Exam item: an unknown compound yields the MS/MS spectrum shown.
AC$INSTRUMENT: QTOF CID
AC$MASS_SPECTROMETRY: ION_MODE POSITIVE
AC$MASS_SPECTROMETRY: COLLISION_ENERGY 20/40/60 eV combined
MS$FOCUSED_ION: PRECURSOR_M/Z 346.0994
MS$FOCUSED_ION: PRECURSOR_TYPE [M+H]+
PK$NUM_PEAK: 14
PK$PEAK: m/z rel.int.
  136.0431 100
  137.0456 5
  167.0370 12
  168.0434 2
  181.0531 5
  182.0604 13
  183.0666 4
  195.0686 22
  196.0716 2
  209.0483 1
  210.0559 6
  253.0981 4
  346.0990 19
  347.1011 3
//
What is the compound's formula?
C14H20ClN3O3S
Write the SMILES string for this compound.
CCS(=O)(=O)N(C)CC(=O)N1CCN(C)c2ccc(Cl)cc21
